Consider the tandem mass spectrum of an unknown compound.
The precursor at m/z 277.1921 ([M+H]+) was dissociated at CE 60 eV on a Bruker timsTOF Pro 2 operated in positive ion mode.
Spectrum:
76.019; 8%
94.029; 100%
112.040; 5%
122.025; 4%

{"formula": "C16H24N2O2", "name": "2-(3,3-diethylazetidine-1-carbonyl)-5-(propan-2-yloxy)pyridine", "smiles": "CCC1(CC)CN(C(=O)c2ccc(OC(C)C)cn2)C1"}
